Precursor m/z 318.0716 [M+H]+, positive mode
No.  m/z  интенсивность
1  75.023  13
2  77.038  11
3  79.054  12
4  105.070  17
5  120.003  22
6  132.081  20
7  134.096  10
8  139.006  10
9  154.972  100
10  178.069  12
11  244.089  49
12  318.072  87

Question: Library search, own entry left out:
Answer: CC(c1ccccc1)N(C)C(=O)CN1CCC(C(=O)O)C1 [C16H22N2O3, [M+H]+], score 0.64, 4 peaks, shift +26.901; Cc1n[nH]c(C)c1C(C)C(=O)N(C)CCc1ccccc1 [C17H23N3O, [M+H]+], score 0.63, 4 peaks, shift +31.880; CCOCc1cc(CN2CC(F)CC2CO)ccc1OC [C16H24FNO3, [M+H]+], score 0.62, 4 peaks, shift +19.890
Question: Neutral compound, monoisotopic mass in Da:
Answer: 317.0641
Question: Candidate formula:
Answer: C17H16ClNOS
Question: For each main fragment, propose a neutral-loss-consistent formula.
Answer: 244.089 C15H15ClN+, 154.972 C7H4ClS+, 120.003 C7H4S+
Question: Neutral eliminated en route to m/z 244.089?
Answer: C2H2OS
Question: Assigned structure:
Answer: c1ccc(C2SCC(=O)N2c2cc(C)cc(C)c2)c(Cl)c1
Question: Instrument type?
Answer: Orbitrap ID-X, MSn scans merged into one pseudo-MS2
Question: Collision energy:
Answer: merged NCE 20/30/40/60
